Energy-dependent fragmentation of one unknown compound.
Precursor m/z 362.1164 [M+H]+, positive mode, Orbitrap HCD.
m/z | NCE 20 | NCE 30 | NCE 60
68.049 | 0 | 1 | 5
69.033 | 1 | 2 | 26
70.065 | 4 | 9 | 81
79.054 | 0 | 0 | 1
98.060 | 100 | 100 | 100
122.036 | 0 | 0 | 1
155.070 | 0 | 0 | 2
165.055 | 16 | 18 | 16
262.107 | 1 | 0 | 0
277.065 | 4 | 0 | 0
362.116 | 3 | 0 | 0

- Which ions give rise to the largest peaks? 165.055 C9H9O3+, 98.060 C5H8NO+, 70.065 C4H8N+, 69.033 C4H5O+
- Candidate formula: C17H19N3O4S
- Proposed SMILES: COc1ccc(C(=O)N(CN2CCCC2=O)c2nccs2)cc1OC
